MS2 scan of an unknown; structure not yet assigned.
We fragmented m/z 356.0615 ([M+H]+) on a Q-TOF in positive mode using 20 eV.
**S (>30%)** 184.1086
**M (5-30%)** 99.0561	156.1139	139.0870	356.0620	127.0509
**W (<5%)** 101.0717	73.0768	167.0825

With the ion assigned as [M+H]+, the free molecule has mass 356.0615 - 1.0073 = 355.0542.
The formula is C14H18BrN3O3 (+3.0 ppm, RDBE 7).
Main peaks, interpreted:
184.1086 C8H14N3O2+, loss of C6H5BrO
167.0825 C8H11N2O2+, loss of C6H8BrNO
156.1139 C7H14N3O+, loss of C7H5BrO2
139.0870 C7H11N2O+, loss of C7H8BrNO2
127.0509 C5H7N2O2+, loss of C9H12BrNO
101.0717 C4H9N2O+, loss of C10H10BrNO2
99.0561 C4H7N2O+, loss of C10H12BrNO2
73.0768 C3H9N2+, loss of C11H10BrNO3
Which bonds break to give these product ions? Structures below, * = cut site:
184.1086 *C(C)CNC(=O)N1CCNC(=O)C1
127.0509 *C(=O)N1CCNC(=O)C1
101.0717 *N1CCNC(=O)C1
99.0561 *N1CCNC(=O)C1
Assigned: N-[2-(2-bromophenoxy)propyl]-3-oxopiperazine-1-carboxamide / C14H18BrN3O3 / CC(CNC(=O)N1CCNC(=O)C1)Oc1ccccc1Br
